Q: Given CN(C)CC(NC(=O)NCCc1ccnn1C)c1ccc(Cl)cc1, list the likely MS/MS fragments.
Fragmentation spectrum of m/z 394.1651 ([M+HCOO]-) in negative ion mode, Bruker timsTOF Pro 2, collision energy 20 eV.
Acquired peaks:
348.1603:100[C17H23ClN5O-] 240.0912:54[C11H15ClN3O-] 195.0335:20[C9H8ClN2O-] 152.0276:19[C8H7ClN-] 303.1032:13[C15H16ClN4O-] 394.1640:8
Ion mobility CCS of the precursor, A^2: 200.5
